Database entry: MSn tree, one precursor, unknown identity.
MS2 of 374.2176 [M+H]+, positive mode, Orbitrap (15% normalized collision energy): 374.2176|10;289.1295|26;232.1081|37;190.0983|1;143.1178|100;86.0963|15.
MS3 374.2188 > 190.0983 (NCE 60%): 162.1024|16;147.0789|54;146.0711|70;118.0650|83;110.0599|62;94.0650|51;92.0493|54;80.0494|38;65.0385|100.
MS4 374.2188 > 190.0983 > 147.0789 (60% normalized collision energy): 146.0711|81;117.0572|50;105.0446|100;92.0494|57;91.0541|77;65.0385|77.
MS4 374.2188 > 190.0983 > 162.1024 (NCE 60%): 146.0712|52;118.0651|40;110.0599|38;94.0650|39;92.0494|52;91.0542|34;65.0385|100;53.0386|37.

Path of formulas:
C19H28N5O3+ -(C9H16N2O2)-> C10H12N3O+ -(C2H3O)-> C8H9N3+
C19H28N5O3+ -(C9H16N2O2)-> C10H12N3O+ -(CO)-> C9H12N3+
1. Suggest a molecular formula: C19H27N5O3
2. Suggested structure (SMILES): Cc1nn(C)c2[nH]c(=O)c(CCC(=O)NCC(=O)N3CCCCC3)c(C)c12
